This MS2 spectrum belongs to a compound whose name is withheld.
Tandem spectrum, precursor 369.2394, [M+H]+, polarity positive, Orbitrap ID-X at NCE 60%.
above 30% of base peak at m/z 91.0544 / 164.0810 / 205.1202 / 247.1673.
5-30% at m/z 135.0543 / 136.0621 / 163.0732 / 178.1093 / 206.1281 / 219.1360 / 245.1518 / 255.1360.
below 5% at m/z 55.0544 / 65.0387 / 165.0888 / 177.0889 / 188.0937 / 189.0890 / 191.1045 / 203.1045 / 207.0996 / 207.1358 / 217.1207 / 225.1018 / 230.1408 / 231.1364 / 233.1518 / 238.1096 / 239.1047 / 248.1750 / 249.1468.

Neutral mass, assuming [M+H]+: 369.2394 - 1.0073 = 368.2321 Da.
Accurate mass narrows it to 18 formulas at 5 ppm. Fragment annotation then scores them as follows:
C20H28N6O -0.9 ppm, 100%
C22H31F3O -1.6 ppm, 93%
C17H29FN6O2 -4.0 ppm, 99%
Highest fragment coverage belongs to C20H28N6O, which deviates by -0.9 ppm and has RDBE 10.
Observed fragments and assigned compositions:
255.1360 C13H15N6+, loss of C7H14O
247.1673 C12H19N6+, loss of C8H10O
245.1518 C12H17N6+, loss of C8H12O
219.1360 C10H15N6+, loss of C10H14O
205.1202 C9H13N6+, loss of C11H16O
188.0937 C9H10N5+, loss of C11H19NO
178.1093 C8H12N5+, loss of C12H17NO
136.0621 C5H6N5+, loss of C15H23NO; protonated adenine
91.0544 C7H7+, loss of C13H22N6O; benzyl/tropylium
Structural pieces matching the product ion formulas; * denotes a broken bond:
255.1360 *Nc1nc(N(C)Cc2ccccc2)c2ncn(*)c2n1
247.1673 *C(CC)Nc1nc(N(*)C)c2ncn(C(C)C)c2n1
245.1518 *C(CC)Nc1nc(N(*)C)c2ncn(C(C)C)c2n1
219.1360 *CN(C)c1nc(N*)nc2c1ncn2C(C)C
Top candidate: Aftin-4, C20H28N6O, SMILES CCC(CO)Nc1nc(N(C)Cc2ccccc2)c2ncn(C(C)C)c2n1
Assign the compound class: Organoheterocyclic compounds > Imidazopyrimidines > Purines and purine derivatives
